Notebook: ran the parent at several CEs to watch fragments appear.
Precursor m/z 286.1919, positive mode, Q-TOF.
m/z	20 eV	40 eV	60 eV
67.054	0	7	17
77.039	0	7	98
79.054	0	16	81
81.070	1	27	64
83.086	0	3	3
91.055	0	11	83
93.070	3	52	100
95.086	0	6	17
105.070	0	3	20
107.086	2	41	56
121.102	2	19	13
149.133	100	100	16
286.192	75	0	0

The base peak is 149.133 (C11H17+) when the collision energy is low and 93.070 (C7H9+) when it is high.
ADDUCT	[M+H]+
FORMULA	C17H23N3O
SMILES	CN(CC12CC3CC(CC(C3)C1)C2)C(=O)c1cnccn1
